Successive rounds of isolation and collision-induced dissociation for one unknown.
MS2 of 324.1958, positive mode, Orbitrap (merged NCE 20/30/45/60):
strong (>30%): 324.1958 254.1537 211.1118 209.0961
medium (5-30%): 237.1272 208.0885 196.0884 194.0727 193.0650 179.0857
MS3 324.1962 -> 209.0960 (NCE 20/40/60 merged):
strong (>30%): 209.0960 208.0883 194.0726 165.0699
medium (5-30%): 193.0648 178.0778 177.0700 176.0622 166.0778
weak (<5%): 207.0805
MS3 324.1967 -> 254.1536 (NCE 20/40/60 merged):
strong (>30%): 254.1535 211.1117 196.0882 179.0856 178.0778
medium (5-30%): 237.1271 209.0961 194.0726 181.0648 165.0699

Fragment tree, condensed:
C21H26NO2+ -(C6H13NO)-> C15H13O+
C21H26NO2+ -(C4H6O)-> C17H20NO+
- Adduct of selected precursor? [M+H]+
- Which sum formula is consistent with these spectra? C21H25NO2
- Top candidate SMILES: CCCC(=O)N1CCc2c(-c3ccc(OC)cc3)cccc2C1C
- Assigned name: 1-[5-(4-METHOXYPHENYL)-1-METHYL-1,2,3,4-TETRAHYDROISOQUINOLIN-2-YL]BUTAN-1-ONE
